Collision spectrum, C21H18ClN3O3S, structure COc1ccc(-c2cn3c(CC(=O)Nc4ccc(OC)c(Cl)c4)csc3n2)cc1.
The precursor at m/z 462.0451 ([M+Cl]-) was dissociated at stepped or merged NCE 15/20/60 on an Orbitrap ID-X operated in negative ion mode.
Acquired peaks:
462.046 2
426.068 57 C21H17ClN3O3S-
243.059 27
228.035 3
204.035 100
189.012 43
167.985 4 C7H3ClNO2-
